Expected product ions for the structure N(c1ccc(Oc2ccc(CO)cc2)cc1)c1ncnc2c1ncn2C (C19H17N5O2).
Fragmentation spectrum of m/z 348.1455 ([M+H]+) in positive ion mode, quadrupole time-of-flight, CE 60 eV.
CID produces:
131.061 25; 156.056 77; 183.067 62; 197.083 23; 224.094 999 C12H10N5+
CCS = 193.2
